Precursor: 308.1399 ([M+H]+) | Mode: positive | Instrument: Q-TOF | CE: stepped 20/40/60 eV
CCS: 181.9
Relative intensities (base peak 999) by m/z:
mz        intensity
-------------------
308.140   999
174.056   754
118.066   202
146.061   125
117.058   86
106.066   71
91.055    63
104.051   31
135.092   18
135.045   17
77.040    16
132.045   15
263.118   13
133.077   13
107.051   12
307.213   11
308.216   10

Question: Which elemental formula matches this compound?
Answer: C18H17N3O2
Question: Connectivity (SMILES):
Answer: O=C1CCc2cc(C(=O)N3CCc4ncccc4C3)ccc2N1
